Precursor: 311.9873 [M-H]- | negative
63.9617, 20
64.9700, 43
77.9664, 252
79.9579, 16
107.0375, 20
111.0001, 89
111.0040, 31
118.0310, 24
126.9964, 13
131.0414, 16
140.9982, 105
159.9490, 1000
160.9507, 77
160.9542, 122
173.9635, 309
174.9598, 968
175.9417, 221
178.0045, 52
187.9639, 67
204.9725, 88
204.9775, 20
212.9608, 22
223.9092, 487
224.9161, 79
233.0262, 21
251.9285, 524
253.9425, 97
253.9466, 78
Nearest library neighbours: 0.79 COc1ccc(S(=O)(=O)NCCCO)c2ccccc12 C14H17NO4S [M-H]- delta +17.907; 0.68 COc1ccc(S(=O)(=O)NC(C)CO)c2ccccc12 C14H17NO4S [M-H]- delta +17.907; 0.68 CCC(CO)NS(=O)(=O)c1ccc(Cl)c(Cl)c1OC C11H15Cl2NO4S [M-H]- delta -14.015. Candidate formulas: C10H13Cl2NO4S (+1.1 ppm), C9H10ClF2N3OS2 (+7.6 ppm), C13H9ClFNO3S (-9.6 ppm); 75 CHNOPSFCl formulas within 10 ppm. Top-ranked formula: C10H13Cl2NO4S. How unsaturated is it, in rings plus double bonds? 4. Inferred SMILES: COc1c(S(=O)(=O)NCC(C)O)ccc(Cl)c1Cl. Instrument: Bruker timsTOF Pro 2. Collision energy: 40 eV. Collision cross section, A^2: 164.2.
